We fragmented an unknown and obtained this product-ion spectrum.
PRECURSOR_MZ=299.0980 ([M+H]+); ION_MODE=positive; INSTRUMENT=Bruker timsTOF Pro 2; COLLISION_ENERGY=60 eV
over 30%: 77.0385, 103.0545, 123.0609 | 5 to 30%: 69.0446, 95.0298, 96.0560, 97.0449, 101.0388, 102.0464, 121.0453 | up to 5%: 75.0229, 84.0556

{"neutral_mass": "298.0900", "formula": "C12H15FN4O2S", "smiles": "Cc1cc(S(=O)(=O)NCc2ncn(C)n2)cc(C)c1F"}
